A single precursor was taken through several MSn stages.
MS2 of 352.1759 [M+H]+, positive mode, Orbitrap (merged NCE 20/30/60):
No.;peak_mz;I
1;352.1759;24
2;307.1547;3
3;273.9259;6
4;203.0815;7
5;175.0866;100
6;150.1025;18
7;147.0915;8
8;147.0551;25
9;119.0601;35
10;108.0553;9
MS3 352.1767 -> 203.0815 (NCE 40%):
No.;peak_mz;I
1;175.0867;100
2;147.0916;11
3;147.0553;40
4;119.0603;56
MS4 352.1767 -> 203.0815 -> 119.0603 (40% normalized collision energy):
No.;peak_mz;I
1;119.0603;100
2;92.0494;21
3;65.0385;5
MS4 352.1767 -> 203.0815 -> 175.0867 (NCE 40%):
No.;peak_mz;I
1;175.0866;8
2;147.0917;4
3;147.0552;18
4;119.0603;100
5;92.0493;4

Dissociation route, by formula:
C19H22N5O2+ -(C8H11N3)-> C11H11N2O2+ -(C4H4O2)-> C7H7N2+
C19H22N5O2+ -(C8H11N3)-> C11H11N2O2+ -(CO)-> C10H11N2O+
Elemental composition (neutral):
C19H21N5O2
Inferred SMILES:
CCn1c(=O)n(CC(=O)Nc2cnc(CC3CC3)nc2)c2ccccc21
